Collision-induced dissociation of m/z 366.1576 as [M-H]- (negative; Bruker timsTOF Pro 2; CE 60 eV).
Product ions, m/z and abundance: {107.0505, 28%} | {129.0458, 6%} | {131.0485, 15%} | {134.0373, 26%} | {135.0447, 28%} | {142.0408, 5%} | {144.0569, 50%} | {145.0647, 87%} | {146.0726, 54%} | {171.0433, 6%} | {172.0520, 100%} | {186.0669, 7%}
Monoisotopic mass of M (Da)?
367.1644
Annotated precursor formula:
C19H20N5O3-
Annotate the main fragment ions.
145.0647 C10H9O-; 144.0569 C8H6N3-; 135.0447 C8H7O2-; 131.0485 C9H7O-; 107.0505 C7H7O-
What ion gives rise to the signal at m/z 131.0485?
C9H7O-
How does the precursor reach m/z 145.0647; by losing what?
C9H11N5O2
Anyone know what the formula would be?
C19H21N5O3
What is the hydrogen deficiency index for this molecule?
12
What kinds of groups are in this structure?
amide; methoxy; benzene ring
Best-matching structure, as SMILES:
COc1ccc(CCC(=O)Nc2cc(-n3cnnn3)ccc2C)cc1OC
